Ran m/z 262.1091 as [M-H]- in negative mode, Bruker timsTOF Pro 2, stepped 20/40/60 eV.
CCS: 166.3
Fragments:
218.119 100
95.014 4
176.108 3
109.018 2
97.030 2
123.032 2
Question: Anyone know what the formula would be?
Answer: C14H17NO4
Question: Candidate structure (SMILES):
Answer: O=C(O)c1ccc(C(=O)N2CCCC3CCCC32)o1
